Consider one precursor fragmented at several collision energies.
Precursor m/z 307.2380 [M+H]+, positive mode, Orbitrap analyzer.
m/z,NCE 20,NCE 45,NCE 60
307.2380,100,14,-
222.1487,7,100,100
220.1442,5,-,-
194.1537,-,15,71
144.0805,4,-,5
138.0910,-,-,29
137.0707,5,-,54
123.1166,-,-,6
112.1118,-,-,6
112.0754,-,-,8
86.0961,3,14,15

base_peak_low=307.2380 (C18H31N2O2+); base_peak_high=222.1487 (C13H20NO2+)
Formula	C18H30N2O2
Smiles	CC12CCC(C(=O)NCCN3CCCCC3)(CC1=O)C2(C)C
